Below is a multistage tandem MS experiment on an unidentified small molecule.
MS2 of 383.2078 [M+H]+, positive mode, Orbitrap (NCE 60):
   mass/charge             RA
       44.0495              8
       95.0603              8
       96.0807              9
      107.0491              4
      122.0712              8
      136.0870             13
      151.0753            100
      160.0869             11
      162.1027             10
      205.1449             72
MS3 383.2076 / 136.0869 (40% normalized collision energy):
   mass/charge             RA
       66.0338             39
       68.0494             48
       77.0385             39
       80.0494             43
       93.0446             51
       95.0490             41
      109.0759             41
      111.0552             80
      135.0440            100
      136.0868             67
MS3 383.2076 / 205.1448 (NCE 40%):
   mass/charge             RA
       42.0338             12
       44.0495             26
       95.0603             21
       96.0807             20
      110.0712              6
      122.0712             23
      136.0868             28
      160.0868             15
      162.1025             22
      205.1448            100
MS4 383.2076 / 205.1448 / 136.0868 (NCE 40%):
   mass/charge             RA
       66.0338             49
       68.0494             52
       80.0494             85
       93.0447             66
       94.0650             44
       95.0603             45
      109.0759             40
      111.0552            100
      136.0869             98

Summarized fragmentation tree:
C21H27N4O3+, minus C14H17NO3 gives C7H10N3+
C21H27N4O3+, minus C10H10O3 gives C11H17N4+, minus C4H7N gives C7H10N3+
- Composition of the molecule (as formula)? C21H26N4O3
- Which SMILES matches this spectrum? COc1ccc(CC(=O)N2CC3CN(c4nccc(C)n4)CC3C2)cc1OC
